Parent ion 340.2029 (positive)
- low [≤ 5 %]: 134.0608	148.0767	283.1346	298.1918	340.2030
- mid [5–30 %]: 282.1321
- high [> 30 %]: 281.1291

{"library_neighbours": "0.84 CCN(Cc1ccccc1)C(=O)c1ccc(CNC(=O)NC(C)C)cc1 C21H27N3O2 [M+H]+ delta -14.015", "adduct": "[M+H]+", "candidate_formulas": "C20H25N3O2 (+2.8 ppm), C15H31FNO4P (-5.5 ppm), C17H29N3O2S (-7.1 ppm), C25H25N (-9.1 ppm); 29 CHNOPSFCl formulas within 10 ppm", "formula": "C20H25N3O2", "smiles": "CC(=O)Nc1ccc(CNc2ccc(C(=O)NC(C)C)c(C)c2)cc1", "instrument": "Bruker timsTOF Pro 2", "collision_energy": "20 eV", "ccs": "179.6"}
